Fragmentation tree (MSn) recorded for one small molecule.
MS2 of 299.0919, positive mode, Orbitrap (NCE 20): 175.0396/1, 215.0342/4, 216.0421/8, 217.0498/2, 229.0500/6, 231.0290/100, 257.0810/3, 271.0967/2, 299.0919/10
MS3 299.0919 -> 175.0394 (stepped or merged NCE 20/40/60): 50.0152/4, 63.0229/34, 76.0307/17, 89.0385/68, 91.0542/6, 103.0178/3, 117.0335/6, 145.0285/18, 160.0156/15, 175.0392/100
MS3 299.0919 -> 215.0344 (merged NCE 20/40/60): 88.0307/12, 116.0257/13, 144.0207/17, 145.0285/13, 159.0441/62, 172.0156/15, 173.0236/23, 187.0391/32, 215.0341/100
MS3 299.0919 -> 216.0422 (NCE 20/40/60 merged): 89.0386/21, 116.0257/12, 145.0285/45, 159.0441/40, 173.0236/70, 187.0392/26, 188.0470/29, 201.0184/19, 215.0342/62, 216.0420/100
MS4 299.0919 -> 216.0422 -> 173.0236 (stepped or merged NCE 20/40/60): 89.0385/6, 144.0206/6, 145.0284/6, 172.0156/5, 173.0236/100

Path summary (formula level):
C17H15O5+ -(C7H8O2)-> C10H7O3+
C17H15O5+ -(C5H8O)-> C12H7O4+
C17H15O5+ -(C5H7O)-> C12H8O4+ -(C2H3O)-> C10H5O3+
Q: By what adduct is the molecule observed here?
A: [M+H-H2O]+
Q: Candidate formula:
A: C17H16O6
Q: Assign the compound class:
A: Phenylpropanoids and polyketides > Coumarins and derivatives > Furanocoumarins
Q: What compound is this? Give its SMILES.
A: c1cc2c(OCC(O)C(=C)C)c3ccoc3c(OC)c2oc1=O
Q: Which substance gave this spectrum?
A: Apaensin
Q: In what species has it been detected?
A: Angelica dahurica
